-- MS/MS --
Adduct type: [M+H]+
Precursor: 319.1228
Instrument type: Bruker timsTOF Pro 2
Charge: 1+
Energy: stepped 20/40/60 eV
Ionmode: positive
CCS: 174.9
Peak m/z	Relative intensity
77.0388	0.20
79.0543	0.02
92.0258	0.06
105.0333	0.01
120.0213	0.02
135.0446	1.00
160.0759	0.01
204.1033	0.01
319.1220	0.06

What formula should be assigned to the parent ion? C15H19N4O2S+. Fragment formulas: 135.0446 C8H7O2+, 77.0388 C6H5+. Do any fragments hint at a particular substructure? 135.0446 = methylenedioxybenzyl or methoxybenzoyl; 77.0388 = phenyl. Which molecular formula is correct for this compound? C15H18N4O2S. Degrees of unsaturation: 9. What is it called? 1-(2-methoxybenzoyl)-4-(3-methyl-1,2,4-thiadiazol-5-yl)piperazine. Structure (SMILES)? COc1ccccc1C(=O)N1CCN(c2nc(C)ns2)CC1.
